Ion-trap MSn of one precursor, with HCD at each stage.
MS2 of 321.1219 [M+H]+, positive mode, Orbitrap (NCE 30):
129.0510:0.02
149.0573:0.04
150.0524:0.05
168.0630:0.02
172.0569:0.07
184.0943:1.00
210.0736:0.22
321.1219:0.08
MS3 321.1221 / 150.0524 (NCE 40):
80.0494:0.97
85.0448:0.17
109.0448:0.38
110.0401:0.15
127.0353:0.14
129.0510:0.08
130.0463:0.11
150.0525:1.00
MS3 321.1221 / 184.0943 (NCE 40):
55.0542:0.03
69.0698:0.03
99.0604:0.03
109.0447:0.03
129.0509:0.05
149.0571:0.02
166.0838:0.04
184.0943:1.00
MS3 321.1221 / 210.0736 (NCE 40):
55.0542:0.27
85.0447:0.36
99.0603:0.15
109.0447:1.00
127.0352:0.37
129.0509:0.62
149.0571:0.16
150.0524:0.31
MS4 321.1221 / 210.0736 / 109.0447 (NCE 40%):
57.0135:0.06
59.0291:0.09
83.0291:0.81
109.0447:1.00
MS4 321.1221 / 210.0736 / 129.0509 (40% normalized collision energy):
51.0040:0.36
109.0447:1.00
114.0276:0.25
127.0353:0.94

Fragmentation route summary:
C14H17F4N2O2+, minus C8H10FNO2 gives C6H7F3N+
C14H17F4N2O2+, minus C7H4FNO gives C7H13F3NO+
C14H17F4N2O2+, minus C6H6FN gives C8H11F3NO2+, minus CH4FNO2 gives C7H7F2+
FORMULA	C14H16F4N2O2
SMILES	O=C(Nc1cccc(F)c1)N1CCC(C(O)C(F)(F)F)CC1
